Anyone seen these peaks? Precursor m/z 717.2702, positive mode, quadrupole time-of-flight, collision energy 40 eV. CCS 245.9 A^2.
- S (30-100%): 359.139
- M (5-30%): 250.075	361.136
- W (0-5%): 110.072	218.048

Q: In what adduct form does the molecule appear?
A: [2M+H]+
Q: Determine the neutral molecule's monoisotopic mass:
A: 358.1309
Q: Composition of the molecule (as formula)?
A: C17H19ClN6O
Q: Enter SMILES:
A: COC1CC(c2nnc3n2CCC3)N(c2ncc(Cl)c(C)c2C#N)C1
